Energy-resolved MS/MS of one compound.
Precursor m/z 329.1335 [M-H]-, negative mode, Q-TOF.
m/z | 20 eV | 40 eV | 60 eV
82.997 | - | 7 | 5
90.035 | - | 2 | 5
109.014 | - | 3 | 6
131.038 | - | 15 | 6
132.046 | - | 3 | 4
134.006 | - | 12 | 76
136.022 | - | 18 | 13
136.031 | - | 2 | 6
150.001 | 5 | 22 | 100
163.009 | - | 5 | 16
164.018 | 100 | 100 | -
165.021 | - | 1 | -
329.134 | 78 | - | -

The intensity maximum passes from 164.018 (C8H6NOS-) at low energy to 150.001 (C7H4NOS-) at high energy.
FORMULA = C18H22N2O2S
SMILES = CC(NC(=O)Cn1ccc(=O)c2sccc21)C1CC2CCC1C2
